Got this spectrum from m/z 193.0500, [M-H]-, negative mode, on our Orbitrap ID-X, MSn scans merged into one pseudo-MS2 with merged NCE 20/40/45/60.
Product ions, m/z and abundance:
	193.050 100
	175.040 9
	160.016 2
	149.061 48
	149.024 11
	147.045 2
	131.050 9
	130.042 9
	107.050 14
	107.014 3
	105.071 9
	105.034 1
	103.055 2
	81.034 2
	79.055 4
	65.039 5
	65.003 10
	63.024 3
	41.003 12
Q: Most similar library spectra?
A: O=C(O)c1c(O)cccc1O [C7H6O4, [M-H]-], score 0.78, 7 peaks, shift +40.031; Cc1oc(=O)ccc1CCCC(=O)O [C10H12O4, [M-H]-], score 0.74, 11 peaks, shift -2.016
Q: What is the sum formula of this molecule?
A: C10H10O4
Q: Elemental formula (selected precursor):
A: C10H9O4-
Q: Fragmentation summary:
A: 149.061 C9H9O2-, 149.024 C8H5O3-, 107.050 C7H7O-, 65.003 C4HO-, 41.003 C2HO-
Q: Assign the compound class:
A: Benzenoids > Benzene and substituted derivatives > Benzoic acids and derivatives
Q: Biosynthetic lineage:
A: Shikimates and Phenylpropanoids / Coumarins
Q: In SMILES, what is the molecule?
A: CC1Cc2cc(O)cc(O)c2C(=O)O1
Q: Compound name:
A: 6-Hydroxymellein
Q: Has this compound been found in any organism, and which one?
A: Lachnum papyraceum, Aspergillus terreus
